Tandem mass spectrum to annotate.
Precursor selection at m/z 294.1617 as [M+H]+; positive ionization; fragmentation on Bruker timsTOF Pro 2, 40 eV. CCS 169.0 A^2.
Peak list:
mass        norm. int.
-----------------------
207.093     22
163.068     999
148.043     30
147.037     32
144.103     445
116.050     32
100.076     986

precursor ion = C15H21FN3O2+
fragments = 163.068 C9H8FN2+, 148.043 C8H5FN2+, 147.037 C8H4FN2+, 144.103 C7H14NO2+, 100.076 C5H10NO+
formula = C15H20FN3O2
groups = alcohol, tertiary amine, aniline nitrogen, nitrile, benzene ring, morpholine, aryl fluoride
smiles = CN(CC(O)CN1CCOCC1)c1ccc(C#N)cc1F
